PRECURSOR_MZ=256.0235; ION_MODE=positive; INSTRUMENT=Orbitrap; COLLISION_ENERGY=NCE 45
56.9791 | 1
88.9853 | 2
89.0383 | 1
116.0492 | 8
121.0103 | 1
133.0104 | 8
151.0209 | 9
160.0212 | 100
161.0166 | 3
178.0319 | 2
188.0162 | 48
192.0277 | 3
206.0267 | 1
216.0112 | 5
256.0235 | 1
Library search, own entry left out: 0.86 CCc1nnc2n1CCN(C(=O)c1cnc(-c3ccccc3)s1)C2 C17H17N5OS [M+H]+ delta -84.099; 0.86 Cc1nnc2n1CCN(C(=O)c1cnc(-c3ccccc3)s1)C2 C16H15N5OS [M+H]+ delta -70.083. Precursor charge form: [M+H]+. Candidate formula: C11H7F2NO2S. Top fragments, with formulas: 216.0112 C11H6NO2S+, 188.0162 C10H6NOS+, 160.0212 C9H6NS+. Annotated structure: O=C(O)c1sc(-c2ccccc2)nc1C(F)F.
